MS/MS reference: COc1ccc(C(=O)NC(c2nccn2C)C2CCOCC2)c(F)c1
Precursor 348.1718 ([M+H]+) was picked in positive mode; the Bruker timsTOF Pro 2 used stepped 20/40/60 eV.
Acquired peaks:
348.1725; 100 / 179.1185; 77 / 149.1084; 74 / 153.0357; 28 / 161.1084; 18 /
147.0927; 13 / 95.0615; 11 / 133.0770; 10 / 96.0693; 10 / 134.0847; 8 /
151.1239; 4 / 120.0700; 3 / 146.0846; 3 / 159.0926; 3 / 83.0617; 3 /
121.0766; 2
CCS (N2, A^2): 184.7
